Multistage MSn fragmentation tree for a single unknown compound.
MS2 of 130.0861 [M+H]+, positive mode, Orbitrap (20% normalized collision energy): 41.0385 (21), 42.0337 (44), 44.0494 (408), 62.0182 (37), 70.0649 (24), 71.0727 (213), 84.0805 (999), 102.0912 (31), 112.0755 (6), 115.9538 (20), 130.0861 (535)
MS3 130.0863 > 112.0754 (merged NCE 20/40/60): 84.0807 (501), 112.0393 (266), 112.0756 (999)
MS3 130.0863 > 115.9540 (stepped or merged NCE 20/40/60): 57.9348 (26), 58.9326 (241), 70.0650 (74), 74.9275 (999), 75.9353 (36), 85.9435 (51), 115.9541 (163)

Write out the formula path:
C6H12NO2+ -(H2O)-> C6H10NO+
Formula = C6H11NO2
Smiles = CN(CC(=O)O)C1CC1
Name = 2-[cyclopropyl(methyl)amino]acetic acid
